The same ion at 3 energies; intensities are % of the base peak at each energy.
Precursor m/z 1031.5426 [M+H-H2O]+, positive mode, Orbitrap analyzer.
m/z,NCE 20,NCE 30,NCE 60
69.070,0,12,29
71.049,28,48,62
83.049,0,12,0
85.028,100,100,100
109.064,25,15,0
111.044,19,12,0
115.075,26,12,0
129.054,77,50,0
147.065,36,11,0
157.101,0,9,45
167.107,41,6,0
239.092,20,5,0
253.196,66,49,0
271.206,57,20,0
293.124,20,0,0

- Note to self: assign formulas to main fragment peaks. 293.124 C12H21O8+, 239.092 C12H15O5+, 147.065 C6H11O4+, 129.054 C6H9O3+, 111.044 C6H7O2+, 85.028 C4H5O2+, 83.049 C5H7O+, 71.049 C4H7O+
- Write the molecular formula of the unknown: C51H84O22
- Predicted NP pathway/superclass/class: Terpenoids; Steroids; Furostane steroids
- Structure, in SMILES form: CC(CCC1(O)OC2CC3C4CC=C5CC(OC6OC(CO)C(OC7OC(C)C(O)C(O)C7O)C(O)C6OC6OC(C)C(O)C(O)C6O)CCC5(C)C4CCC3(C)C2C1C)COC1OC(CO)C(O)C(O)C1O
- Name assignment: Protodioscin
